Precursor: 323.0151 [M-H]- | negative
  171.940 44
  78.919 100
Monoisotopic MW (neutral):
324.0222
What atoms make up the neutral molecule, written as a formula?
C12H13BrN4O2
Annotate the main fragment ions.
171.940 C5H3BrNO-, 78.919 Br-
Inferred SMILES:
Cc1cc(NC(=O)Cn2cc(Br)ccc2=O)n(C)n1
Instrument:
Bruker timsTOF Pro 2
Which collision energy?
40 eV
CCS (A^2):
168.2
